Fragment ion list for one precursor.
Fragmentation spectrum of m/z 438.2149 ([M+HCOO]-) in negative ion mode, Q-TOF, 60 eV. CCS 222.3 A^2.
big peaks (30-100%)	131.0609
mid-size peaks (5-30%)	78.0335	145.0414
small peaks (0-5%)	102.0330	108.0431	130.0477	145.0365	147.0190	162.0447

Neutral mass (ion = [M+HCOO]-): 438.2149 - 44.9982 = 393.2167 Da.
Taking C22H27N5O2 from the 45 candidates at 10 ppm (+0.6 ppm error, RDBE 12).
Candidate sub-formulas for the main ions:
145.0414 C8H5N2O-, loss of C15H23N3O3
131.0609 C8H7N2-, loss of C15H21N3O4
78.0335 C5H4N-, loss of C18H24N4O4
Record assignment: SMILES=COc1cnccc1C(C)NC(=O)N1CCC(n2c(C)nc3ccccc32)CC1; formula=C22H27N5O2
